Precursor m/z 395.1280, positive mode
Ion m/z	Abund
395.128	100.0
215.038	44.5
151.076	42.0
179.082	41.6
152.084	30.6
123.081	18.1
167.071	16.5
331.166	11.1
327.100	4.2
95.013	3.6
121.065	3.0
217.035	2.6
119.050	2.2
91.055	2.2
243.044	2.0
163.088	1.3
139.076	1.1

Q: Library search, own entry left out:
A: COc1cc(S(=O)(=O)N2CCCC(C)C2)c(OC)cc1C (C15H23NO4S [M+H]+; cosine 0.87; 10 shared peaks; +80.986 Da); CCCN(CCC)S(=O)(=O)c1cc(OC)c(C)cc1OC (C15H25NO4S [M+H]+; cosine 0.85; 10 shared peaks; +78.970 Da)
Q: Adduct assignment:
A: [M+H]+
Q: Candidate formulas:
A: C18H22N2O6S (+2.2 ppm), C27H14N4 (-2.8 ppm), C22H14N6O2 (+7.4 ppm); 175 CHNOPSFCl formulas within 10 ppm
Q: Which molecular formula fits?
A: C18H22N2O6S
Q: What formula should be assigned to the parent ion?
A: C18H23N2O6S+
Q: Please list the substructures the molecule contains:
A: amide, methoxy, sulfonamide, benzene ring, piperazine, furan
Q: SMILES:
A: COc1cc(S(=O)(=O)N2CCN(C(=O)c3ccco3)CC2)c(OC)cc1C
Q: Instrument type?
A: Bruker timsTOF Pro 2
Q: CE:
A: 20 eV
Q: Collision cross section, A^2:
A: 190.2
